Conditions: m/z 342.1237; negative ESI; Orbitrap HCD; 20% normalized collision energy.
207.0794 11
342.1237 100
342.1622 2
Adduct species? [M-H]-
What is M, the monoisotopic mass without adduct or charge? 343.1321
Which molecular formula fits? C21H17N3O2
What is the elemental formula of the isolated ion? C21H16N3O2-
Determine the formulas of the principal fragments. 207.0794 C13H9N3-
Report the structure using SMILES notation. c1cc(NCc2ccc3c(c2)OCO3)cc(-c2nc3ccccc3[nH]2)c1
